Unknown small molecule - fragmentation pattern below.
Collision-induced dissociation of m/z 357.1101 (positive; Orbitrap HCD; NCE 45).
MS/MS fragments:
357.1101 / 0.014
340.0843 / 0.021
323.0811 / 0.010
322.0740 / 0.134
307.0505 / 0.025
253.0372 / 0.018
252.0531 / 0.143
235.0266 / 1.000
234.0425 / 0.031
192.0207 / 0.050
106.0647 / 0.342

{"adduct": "[M+H]+", "neutral_mass": "356.1040", "precursor_ion": "C18H18ClN4O2+", "fragments": "322.0740 C18H13ClN3O+; 252.0531 C11H11ClN3O2+; 235.0266 C11H8ClN2O2+; 234.0425 C11H9ClN3O+; 192.0207 C10H7ClNO+; 106.0647 C7H8N+", "formula": "C18H17ClN4O2", "rdbe": "12", "groups": "amide; methoxy; aniline nitrogen; benzene ring; pyridine; aryl chloride", "smiles": "c12cc(OC)c(Cl)cc1ncc(C(N)=O)c2NC(C)c1ccccn1"}
